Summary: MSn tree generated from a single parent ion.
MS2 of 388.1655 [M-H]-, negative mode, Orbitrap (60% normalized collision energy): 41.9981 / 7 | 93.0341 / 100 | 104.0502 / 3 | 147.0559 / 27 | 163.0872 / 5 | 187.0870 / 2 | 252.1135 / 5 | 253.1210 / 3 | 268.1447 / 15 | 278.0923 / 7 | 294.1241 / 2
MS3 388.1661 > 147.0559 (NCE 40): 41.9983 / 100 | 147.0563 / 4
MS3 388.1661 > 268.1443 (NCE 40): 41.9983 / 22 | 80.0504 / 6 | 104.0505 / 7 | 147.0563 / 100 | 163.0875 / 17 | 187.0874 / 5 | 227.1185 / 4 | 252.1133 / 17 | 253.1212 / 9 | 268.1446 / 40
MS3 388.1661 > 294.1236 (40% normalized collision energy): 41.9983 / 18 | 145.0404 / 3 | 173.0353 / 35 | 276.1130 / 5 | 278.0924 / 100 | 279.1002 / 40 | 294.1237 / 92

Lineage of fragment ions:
C23H22N3O3- -(C15H15NO2)-> C8H7N2O-
C23H22N3O3- -(C7H4O2)-> C16H18N3O-
C23H22N3O3- -(C6H6O)-> C17H16N3O2-
Question: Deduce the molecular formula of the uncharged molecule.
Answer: C23H23N3O3
Question: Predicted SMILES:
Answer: CN(C)c1cccc(C(=O)Nc2ccc(C)c(NC(=O)c3ccc(O)cc3)c2)c1
